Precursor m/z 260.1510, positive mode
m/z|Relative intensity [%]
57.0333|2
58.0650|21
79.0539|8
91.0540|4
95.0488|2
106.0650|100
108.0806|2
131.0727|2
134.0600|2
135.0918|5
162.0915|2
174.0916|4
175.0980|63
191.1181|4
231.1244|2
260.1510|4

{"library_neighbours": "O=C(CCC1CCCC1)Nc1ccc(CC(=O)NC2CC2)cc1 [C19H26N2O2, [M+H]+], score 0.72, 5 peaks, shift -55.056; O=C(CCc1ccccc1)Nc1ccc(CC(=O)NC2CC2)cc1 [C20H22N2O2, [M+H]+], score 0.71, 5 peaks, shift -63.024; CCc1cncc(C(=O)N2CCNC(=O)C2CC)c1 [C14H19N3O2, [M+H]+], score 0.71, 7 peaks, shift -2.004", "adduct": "[M+H]+", "neutral_mass": "259.1433", "formula": "C13H17N5O", "fragments": "175.0980 C9H11N4+, 106.0650 C7H8N+, 58.0650 C3H8N+", "smiles": "CC(CN)C(=O)Nc1cccc(Cn2cncn2)c1", "instrument": "Orbitrap ID-X", "collision_energy": "stepped or merged NCE 20/30/60"}
